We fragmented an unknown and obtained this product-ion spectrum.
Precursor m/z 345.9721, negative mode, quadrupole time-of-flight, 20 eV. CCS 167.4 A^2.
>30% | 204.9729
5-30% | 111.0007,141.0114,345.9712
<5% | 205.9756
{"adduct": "[M-H]-", "formula": "C13H11Cl2NO4S", "smiles": "c1(NS(=O)(=O)c2cc(Cl)ccc2OC)cc(Cl)ccc1O"}
